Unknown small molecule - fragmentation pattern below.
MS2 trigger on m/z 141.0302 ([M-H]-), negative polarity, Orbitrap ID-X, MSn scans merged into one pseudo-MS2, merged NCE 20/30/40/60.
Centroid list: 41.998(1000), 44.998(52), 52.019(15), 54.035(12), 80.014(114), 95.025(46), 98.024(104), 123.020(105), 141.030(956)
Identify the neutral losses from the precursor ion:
H2O (water) to 123.020
Elemental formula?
C5H6N2O3
Structural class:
Pyrimidines and pyrimidine derivatives
Predicted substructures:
alcohol, pyrimidine
What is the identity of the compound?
5-Hydroxymethyluracil
Putative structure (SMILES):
O=c1[nH]cc(CO)c(=O)[nH]1
